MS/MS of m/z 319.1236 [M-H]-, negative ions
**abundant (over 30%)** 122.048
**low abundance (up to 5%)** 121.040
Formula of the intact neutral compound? C15H20N4O2S
For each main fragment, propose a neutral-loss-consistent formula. 122.048 C6H6N2O-, 121.040 C6H5N2O-
What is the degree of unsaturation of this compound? 8
Annotation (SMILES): COc1ccc(NC(=O)NC(C)(C)c2nc(C)cs2)c(C)n1
Instrument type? Bruker timsTOF Pro 2
Energy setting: 60 eV
CCS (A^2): 183.5
